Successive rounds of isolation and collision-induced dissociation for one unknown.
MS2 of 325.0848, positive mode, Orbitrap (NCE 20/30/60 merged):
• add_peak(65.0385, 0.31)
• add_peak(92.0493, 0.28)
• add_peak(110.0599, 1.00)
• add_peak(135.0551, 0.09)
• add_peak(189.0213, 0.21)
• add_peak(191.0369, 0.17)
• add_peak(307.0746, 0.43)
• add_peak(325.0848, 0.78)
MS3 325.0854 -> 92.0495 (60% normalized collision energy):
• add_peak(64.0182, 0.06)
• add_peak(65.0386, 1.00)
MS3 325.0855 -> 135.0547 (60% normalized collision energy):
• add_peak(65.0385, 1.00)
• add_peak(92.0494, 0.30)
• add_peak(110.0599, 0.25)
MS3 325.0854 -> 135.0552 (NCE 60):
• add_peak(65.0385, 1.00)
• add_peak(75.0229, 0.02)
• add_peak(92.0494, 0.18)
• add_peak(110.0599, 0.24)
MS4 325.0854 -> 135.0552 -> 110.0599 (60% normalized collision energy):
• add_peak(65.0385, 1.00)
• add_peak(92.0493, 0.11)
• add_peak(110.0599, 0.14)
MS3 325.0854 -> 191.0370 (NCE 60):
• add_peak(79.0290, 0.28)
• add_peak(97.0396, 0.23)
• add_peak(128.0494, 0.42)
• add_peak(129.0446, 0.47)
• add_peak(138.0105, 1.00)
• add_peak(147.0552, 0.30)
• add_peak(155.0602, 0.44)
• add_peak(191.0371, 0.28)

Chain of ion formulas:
C17H14ClN4O+ -(C11H8ClN3O)-> C6H6N+
C17H14ClN4O+ -(C10H7ClN2)-> C7H7N2O+
C17H14ClN4O+ -(C10H7ClN2)-> C7H7N2O+
C17H14ClN4O+ -(C7H6N2O)-> C10H8ClN2+
Question: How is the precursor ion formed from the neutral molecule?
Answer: [M+H]+
Question: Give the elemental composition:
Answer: C17H13ClN4O
Question: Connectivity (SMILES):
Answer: O=C(NCc1ccccn1)c1ccnc(-c2ccc(Cl)cc2)n1
